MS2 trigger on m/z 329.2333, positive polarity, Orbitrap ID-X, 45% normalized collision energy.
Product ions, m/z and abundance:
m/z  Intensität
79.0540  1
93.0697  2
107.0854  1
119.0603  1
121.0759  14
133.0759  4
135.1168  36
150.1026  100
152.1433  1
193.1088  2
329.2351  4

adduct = [M+H]+
formula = C19H28N4O
smiles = O=C(CN1CCCC1c1ccn[nH]1)NC1C2CC3CC(C2)CC1C3
